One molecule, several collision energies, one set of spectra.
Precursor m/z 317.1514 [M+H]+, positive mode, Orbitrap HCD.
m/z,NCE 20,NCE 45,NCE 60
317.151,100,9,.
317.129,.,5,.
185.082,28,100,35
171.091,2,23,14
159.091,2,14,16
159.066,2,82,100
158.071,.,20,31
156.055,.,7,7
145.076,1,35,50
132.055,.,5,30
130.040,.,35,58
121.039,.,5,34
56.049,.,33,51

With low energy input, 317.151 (C18H17N6+) is the prominent product ion; with high energy input, 159.066 (C8H7N4+) is.
Which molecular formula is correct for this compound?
C18H16N6
Any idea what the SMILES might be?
Cc1nc2ccccc2n1C1CN(c2ncnc3ncccc23)C1
